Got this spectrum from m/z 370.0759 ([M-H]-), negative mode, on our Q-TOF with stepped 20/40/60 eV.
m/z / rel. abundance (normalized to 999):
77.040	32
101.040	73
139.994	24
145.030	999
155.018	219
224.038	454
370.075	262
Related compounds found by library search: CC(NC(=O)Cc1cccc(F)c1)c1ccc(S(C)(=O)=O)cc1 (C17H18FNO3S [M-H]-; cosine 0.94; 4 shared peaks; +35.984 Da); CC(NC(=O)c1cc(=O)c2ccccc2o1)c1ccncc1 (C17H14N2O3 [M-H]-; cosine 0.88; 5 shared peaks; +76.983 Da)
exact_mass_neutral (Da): 371.0827
Candidate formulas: C19H17NO5S (+1.2 ppm), C13H23Cl2N3O3S (-1.5 ppm), C10H22N5O4PS2 (-5.1 ppm), C11H20Cl2FN7S (-8.1 ppm); 127 CHNOPSFCl formulas within 10 ppm
Proposed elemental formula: C19H17NO5S
Calculated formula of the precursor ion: C19H16NO5S-
Q: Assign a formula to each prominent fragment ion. 224.038 C10H10NO3S-, 155.018 C7H7O2S-, 145.030 C9H5O2-, 101.040 C8H5-, 77.040 C6H5-
Molecular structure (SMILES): O=C(NC(C)c1ccc(S(C)(=O)=O)cc1)c1cc(=O)c2ccccc2o1
